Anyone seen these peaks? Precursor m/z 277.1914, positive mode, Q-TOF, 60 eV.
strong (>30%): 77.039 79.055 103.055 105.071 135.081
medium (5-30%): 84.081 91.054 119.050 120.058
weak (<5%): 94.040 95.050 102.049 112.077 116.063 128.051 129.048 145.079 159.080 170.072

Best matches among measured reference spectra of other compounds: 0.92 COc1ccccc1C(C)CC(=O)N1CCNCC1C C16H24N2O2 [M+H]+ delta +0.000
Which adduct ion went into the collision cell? [M+H]+
Which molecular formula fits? C16H24N2O2
Elemental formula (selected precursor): C16H25N2O2+
What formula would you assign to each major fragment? 135.081 C9H11O+, 105.071 C8H9+, 103.055 C8H7+, 79.055 C6H7+, 77.039 C6H5+
Any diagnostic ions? 91.054 = benzyl/tropylium, 77.039 = phenyl
Count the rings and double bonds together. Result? 6
What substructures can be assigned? amide, methoxy, primary amine, benzene ring
2D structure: COc1ccccc1CCN(C)C(=O)C1CCC(N)C1
